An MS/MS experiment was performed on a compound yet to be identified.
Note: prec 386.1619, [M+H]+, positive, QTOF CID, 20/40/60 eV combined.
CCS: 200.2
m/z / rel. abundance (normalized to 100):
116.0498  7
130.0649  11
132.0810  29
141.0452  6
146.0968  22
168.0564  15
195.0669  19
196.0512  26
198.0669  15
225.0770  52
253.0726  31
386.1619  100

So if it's [M+H]+, the molecule itself is 386.1619 - 1.0073 = 385.1546 Da.
Tolerance 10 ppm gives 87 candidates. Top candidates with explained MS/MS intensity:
C19H20FN5O3 -1.0 ppm, 100%
C22H19N5O2 +1.9 ppm, 100%
C17H20ClN9 +4.2 ppm, 100%
Coverage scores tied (C22H19N5O2, C17H20ClN9); formula set to C22H19N5O2 (+1.9 ppm, RDBE 16).
Peak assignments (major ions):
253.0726 C13H9N4O2+, loss of C9H11N
225.0770 C12H9N4O+, loss of C10H11NO
196.0512 C11H6N3O+, loss of C11H14N2O
195.0669 C11H7N4+, loss of C11H13NO2
146.0968 C10H12N+, loss of C12H8N4O2
132.0810 C9H10N+, loss of C13H10N4O2
130.0649 C9H8N+, loss of C13H12N4O2
Verdict: O=C(Cn1cnc2c(cnn2-c2ccccc2)c1=O)N1CCc2ccccc2C1 (formula C22H19N5O2).
